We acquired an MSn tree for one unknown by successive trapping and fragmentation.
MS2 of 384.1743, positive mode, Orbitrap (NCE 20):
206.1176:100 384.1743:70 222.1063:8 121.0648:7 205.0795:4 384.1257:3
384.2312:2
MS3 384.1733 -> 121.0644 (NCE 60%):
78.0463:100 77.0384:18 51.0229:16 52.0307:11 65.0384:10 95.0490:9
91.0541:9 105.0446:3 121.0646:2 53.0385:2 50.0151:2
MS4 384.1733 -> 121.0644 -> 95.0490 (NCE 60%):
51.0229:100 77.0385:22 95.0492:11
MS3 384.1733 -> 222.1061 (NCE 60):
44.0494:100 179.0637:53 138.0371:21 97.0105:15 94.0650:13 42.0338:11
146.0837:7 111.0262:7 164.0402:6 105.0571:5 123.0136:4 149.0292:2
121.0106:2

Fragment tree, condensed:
C21H26N3O2S+ -(C13H17N3OS)-> C8H9O+ -(C2H2)-> C6H7O+
C21H26N3O2S+ -(C10H10O2)-> C11H16N3S+
ADDUCT: [M+H]+
FORMULA: C21H25N3O2S
SMILES: O(C)c1ccc(CCC(=O)NCCn2nc(C)c(-c3cccs3)c2C)cc1
